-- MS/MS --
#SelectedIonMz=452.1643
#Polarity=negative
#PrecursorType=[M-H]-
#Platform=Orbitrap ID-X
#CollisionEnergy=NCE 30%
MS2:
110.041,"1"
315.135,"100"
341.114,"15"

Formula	C25H20FN7O
Precursor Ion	C25H19FN7O-
Rdbe	19
Groups	aniline nitrogen; urea; benzene ring; pyrazole; pyrimidine; aryl fluoride
Name	SP-96
Smiles	Cn1cc(-c2ccc3c(Nc4cccc(NC(=O)Nc5cccc(F)c5)c4)ncnc3c2)cn1
